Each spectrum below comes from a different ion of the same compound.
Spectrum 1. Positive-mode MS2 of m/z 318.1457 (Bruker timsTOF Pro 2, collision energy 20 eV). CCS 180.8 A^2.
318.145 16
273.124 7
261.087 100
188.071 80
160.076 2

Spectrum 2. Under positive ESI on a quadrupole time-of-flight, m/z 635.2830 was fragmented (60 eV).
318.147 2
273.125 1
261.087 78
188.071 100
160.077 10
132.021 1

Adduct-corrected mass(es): 317.1384 from 318.1457 as [M+H]+; 317.1379 from 635.2830 as [2M+H]+.
{"formula": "C16H19N3O4", "fragments": "from the [2M+H]+ precursor, 261.087 C13H13N2O4+, 188.071 C11H10NO2+, 160.077 C10H10NO+", "smiles": "C1CN(C(=O)c2ccc(C(=O)NC3CC3)cc2)CC(C(N)=O)O1", "name": "4-[4-(cyclopropylcarbamoyl)benzoyl]morpholine-2-carboxamide"}
